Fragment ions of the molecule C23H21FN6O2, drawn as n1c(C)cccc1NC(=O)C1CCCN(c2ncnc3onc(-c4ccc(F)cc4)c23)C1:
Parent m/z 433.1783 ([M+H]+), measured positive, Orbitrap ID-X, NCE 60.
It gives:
>30%: 135.0551 [C7H7N2O+]; 147.0915 [C9H11N2+]; 186.0662 [C10H8N3O+]; 201.1023 [C12H13N2O+]
5-30%: 92.0493 [C6H6N+]; 110.0598 [C6H8NO+]; 121.0758 [C7H9N2+]; 173.1074 [C11H13N2+]; 187.0738; 189.0459; 245.0835 [C12H10FN4O+]; 271.0992 [C14H12FN4O+]
